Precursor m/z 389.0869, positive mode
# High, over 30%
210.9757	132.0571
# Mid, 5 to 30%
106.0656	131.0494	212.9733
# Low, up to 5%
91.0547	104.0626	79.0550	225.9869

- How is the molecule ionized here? [M+H]+
- Molecular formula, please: C19H21BrN2O2
- Write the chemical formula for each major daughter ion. 210.9757 C9H8BrO+, 132.0571 C9H8O+, 131.0494 C9H7O+, 106.0656 C7H8N+, 91.0547 C7H7+
- Moieties: amide, primary amine, benzene ring, aryl bromide
- Elucidated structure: CC(C(=O)NC1CCOc2ccc(Br)cc21)C(N)c1ccccc1
- MS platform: Bruker timsTOF Pro 2
- Energy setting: 40 eV
- Collision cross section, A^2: 186.3
